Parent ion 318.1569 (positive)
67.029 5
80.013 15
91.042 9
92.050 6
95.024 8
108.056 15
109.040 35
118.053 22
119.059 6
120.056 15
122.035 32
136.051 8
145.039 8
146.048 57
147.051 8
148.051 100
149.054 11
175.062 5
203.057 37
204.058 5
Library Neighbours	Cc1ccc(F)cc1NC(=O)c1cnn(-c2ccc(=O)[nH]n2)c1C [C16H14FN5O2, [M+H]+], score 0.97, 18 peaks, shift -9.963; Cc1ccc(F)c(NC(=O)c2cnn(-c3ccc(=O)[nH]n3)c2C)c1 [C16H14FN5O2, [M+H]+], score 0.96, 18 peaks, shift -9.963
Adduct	[M+H]+
Formula	C15H19N5O3
Fragments	203.057 C9H7N4O2+, 148.051 C7H6N3O+, 109.040 C5H5N2O+
Smiles	CCC1CN(C(=O)c2cnn(-c3ccc(=O)[nH]n3)c2C)CCO1
Name	6-[4-(2-ethylmorpholine-4-carbonyl)-5-methyl-1H-pyrazol-1-yl]-2,3-dihydropyridazin-3-one
Instrument	Bruker timsTOF Pro 2
Collision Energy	60 eV
Ccs	179.1
